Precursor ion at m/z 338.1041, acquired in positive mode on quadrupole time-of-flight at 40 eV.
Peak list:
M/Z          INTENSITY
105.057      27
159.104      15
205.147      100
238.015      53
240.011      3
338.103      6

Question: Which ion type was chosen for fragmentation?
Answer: [M+H]+
Question: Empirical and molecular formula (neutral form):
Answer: C14H18F3NO3S
Question: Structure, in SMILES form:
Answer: CCOC1CCN(c2ccc(S(=O)(=O)C(F)(F)F)cc2)CC1
